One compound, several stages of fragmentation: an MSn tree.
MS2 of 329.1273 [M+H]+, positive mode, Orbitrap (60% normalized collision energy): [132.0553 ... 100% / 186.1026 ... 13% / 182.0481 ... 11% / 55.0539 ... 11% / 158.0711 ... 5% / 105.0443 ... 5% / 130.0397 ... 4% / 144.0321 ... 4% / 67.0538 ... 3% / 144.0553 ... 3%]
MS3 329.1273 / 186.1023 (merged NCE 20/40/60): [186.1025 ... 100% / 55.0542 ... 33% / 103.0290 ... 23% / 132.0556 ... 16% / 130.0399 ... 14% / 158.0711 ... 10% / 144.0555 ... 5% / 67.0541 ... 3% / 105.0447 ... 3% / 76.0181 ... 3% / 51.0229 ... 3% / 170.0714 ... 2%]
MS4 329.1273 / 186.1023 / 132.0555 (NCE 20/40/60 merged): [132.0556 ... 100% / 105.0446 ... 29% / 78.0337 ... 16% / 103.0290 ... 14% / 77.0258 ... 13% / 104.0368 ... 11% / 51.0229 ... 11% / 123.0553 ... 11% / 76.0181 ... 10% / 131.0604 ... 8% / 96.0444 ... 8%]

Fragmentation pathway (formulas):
C16H18ClN6+, minus C5H6ClN3 gives C11H12N3+, minus C4H6 gives C7H6N3+
Question: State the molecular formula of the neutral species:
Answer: C16H17ClN6
Question: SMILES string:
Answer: CN(c1ncc(Cl)cn1)C1CCN(c2ccnc(C#N)c2)CC1
